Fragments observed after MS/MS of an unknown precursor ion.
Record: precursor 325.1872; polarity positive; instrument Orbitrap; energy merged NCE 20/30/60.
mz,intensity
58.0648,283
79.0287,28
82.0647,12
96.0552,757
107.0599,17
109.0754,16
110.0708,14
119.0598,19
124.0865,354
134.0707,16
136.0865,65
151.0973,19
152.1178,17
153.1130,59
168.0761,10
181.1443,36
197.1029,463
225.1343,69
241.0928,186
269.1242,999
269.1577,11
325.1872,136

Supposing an [M+H]+ ion, M works out to 325.1872 - 1.0073 = 324.1799 Da.
Neutral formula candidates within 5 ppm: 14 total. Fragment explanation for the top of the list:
C15H24N4O4 +0.5 ppm, 100%
C13H26F2N4OS +1.2 ppm, 81%
C16H20N8 -3.6 ppm, 79%
C9H25N8O3P +3.7 ppm, 81%
Final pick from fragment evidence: C15H24N4O4, at +0.5 ppm, RDBE 6.
Explained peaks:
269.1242 C11H17N4O4+, loss of butene (C4H8)
197.1029 C8H13N4O2+, loss of C7H12O2
124.0865 C6H10N3+, loss of C9H15NO4
96.0552 C4H6N3+, loss of C11H19NO4
58.0648 C3H8N+, loss of C12H17N3O4
Rough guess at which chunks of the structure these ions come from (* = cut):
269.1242 *OC(=O)N1Cc2c(N)nn(C(=O)OCC)c2C1(C)C
These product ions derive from C(C)(C)(C)OC(=O)N1Cc2c(N)nn(C(=O)OCC)c2C1(C)C, molecular formula C15H24N4O4.
